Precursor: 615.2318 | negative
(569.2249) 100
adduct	[M+HCOO]-
neutral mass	570.2339
formula	C29H30N8O5
precursor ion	C30H31N8O7-
fragments	569.2249 C29H29N8O5-
smiles	CCn1c(-c2nonc2N)nc2cnc(Oc3cccc(NC(=O)c4ccc(OCCN5CCOCC5)cc4)c3)cc21
instrument	Orbitrap ID-X
collision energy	NCE 15
